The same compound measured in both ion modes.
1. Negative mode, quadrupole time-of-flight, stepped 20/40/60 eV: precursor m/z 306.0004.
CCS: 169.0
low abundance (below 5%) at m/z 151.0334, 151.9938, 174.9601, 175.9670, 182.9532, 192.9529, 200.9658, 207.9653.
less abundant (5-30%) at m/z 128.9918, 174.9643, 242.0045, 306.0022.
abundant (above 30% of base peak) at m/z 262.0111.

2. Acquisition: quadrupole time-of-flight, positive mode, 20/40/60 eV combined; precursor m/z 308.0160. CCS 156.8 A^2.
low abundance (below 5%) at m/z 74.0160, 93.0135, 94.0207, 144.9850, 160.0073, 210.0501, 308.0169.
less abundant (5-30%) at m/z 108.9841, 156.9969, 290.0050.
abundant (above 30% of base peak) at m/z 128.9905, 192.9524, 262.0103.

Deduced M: 307.0077 from 306.0004 as [M-H]-, 307.0087 from 308.0160 as [M+H]+.
{"formula": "C11H11ClFNO4S", "fragments": "from the [M+H]+ precursor, 290.0050 C11H10ClFNO3S+, 262.0103 C10H10ClFNO2S+, 192.9524 C6H3ClFO2S+, 128.9905 C6H3ClF+, 108.9841 C6H2Cl+", "smiles": "O=C(O)C1CCN(S(=O)(=O)c2cccc(Cl)c2F)C1"}
